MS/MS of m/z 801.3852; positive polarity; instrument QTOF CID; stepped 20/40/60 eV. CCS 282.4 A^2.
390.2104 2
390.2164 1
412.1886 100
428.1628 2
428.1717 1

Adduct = [2M+Na]+
Neutral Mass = 389.1991
Formula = C25H27NO3
Fragments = 412.1886 C25H27NNaO3+
